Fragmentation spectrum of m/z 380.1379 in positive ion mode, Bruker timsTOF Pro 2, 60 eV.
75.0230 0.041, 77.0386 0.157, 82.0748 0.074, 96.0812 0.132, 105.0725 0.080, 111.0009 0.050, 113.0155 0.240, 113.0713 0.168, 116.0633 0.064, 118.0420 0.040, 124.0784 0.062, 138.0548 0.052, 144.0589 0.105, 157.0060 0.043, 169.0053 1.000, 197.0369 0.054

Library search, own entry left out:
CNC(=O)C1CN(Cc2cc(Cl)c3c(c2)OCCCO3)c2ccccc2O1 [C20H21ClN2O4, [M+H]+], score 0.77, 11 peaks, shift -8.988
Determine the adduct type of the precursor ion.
[M+H]+
Formula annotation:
C18H22ClN3O4
Give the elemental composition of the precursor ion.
C18H23ClN3O4+
Peak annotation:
169.0053 C8H6ClO2+; 113.0713 C5H9N2O+; 113.0155 C6H6Cl+
Is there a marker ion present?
77.0386 = phenyl
Functional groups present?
lactam, urea, benzene ring, pyrrolidine, aryl chloride
Identify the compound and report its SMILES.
C1CCOc2c(Cl)cc(CNC(=O)N3CCC4(CNC(=O)C4)C3)cc2O1
